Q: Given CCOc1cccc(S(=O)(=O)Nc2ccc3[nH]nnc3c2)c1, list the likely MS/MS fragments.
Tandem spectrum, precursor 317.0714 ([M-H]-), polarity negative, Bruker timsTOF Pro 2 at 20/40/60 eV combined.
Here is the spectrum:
strong (>30%): 185.0283 [C8H9O3S-] 317.0711 [C14H13N4O3S-]
medium (5-30%): 92.0258 121.0654 [C8H9O-] 132.0435
CCS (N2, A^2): 174.9
